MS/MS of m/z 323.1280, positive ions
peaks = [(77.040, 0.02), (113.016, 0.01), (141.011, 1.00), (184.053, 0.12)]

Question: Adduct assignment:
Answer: [M+H]+
Question: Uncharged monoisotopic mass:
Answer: 322.1197
Question: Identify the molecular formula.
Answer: C15H19ClN4O2
Question: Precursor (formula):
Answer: C15H20ClN4O2+
Question: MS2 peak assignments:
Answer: 184.053 C9H11ClNO+, 141.011 C7H6ClO+
Question: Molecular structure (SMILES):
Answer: CN(Cc1cc(O)ccc1Cl)Cc1nnc2n1CCOCC2
Question: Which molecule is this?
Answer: 4-chloro-3-{[methyl({5H,6H,8H,9H-[1,2,4]triazolo[4,3-d][1,4]oxazepin-3-yl}methyl)amino]methyl}phenol
Question: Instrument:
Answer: Bruker timsTOF Pro 2
Question: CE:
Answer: 40 eV
Question: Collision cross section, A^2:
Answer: 167.5
